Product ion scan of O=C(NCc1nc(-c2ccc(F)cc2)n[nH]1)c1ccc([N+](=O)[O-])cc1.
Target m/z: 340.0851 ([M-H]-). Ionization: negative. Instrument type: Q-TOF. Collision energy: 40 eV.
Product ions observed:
    122.0258 28
    162.0475 100 [C8H5FN3-]
    165.0299 95 [C7H5N2O3-]
    192.0570 15
    192.0650 3
    340.0859 3 [C16H11FN5O3-]
CCS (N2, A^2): 182.1
